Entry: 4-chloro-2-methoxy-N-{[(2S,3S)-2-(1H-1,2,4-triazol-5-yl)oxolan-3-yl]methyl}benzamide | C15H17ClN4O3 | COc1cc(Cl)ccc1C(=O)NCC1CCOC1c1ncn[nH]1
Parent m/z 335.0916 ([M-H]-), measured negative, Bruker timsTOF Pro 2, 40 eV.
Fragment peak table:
Tall [>30%]:
335.093	170.002	126.996	108.057
Medium [5-30%]:
305.081	279.054	151.991	96.020
Short [<5%]:
148.043	138.066	120.057	91.020
